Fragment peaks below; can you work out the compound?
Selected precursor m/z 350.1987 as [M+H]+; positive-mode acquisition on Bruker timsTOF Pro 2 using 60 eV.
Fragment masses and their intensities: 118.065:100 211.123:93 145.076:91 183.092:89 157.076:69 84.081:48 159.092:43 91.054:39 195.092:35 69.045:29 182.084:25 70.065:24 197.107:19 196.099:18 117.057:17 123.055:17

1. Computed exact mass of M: 349.1903
2. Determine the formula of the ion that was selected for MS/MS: C20H24N5O+
3. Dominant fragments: 211.123 C14H15N2+, 183.092 C12H11N2+, 157.076 C10H9N2+, 145.076 C9H9N2+, 118.065 C8H8N+
4. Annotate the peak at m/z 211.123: C14H15N2+
5. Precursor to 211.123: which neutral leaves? C6H9N3O
6. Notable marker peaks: 84.081 = tetrahydropyridinium (piperidine type)
7. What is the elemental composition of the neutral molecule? C20H23N5O
8. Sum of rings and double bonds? 12
9. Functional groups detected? amide; benzene ring; piperidine; imidazole; pyrazole
10. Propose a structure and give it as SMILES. O=C(CCn1cccn1)N1CCCCC1c1nc(-c2ccccc2)c[nH]1
